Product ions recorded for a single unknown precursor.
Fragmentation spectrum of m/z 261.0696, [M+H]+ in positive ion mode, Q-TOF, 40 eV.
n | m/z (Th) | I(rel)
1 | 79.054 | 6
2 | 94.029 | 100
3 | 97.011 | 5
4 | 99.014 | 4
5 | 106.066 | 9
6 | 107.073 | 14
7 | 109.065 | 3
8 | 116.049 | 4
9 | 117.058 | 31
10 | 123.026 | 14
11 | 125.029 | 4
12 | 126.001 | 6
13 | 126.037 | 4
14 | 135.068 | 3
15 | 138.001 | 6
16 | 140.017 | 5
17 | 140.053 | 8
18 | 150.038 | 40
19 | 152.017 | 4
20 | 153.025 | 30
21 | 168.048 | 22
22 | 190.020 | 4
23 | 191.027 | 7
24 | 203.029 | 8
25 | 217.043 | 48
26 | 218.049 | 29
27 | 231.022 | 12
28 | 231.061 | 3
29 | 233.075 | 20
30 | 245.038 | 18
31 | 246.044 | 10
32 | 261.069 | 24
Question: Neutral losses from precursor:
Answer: CO (carbon monoxide) to 233.075
Question: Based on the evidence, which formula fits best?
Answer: C13H12N2O2S
Question: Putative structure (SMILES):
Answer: CC(C)c1csc2nc(-c3ccoc3)[nH]c(=O)c12
